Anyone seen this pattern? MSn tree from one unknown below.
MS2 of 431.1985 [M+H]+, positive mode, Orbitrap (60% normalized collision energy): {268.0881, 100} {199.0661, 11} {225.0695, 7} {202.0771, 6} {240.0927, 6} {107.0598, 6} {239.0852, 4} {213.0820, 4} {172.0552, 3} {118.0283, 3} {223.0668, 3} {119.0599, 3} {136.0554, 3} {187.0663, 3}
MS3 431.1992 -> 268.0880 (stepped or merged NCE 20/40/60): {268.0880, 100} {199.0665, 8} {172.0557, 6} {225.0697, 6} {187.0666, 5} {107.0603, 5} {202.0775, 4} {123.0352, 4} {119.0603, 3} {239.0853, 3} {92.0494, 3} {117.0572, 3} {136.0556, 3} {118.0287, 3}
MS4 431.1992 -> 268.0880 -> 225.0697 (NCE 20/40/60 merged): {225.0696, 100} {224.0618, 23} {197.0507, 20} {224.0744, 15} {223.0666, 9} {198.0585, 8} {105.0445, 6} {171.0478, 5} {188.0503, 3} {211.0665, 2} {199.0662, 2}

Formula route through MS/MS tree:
C24H24FN6O+ -(C9H13N3)-> C15H11FN3O+ -(C2H3O)-> C13H8FN3+
1. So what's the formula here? C24H23FN6O
2. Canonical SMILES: Cc1nn(-c2ccc(F)cc2)c(-n2cccc2)c1C(=O)N1CCN(c2ccccn2)CC1
3. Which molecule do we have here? 1-[1-(4-FLUOROPHENYL)-3-METHYL-5-(1H-PYRROL-1-YL)-1H-PYRAZOLE-4-CARBONYL]-4-(PYRIDIN-2-YL)PIPERAZINE
